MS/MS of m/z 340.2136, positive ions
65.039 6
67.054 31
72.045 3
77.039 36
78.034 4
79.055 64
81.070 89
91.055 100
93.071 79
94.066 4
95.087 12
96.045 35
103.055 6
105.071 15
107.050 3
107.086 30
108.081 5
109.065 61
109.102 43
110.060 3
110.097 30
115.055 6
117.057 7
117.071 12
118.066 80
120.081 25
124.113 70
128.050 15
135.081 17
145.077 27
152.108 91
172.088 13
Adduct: [M+H]+
Formula: C19H25N5O
Fragments: 152.108 C9H14NO+, 91.055 C7H7+, 81.070 C6H9+
Groups: amide, secondary amine, benzene ring, piperidine, pyrrolidine
Smiles: C(C(=O)NCc1ccc(Cn2cncn2)cc1)C1CC2CCC(C1)N2
Instrument: Bruker timsTOF Pro 2
Collision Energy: 60 eV
Ccs: 173.3
